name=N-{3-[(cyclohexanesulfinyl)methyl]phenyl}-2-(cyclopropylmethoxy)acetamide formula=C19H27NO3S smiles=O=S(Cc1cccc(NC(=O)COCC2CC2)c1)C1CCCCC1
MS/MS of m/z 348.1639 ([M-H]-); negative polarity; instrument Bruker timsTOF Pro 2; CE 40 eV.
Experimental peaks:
#m/z|Relative intensity
105.0585|0.10
106.0662|0.02
132.0455|0.40
146.0610|0.04
162.0562|0.09
217.1112|1.00
248.0760|0.03
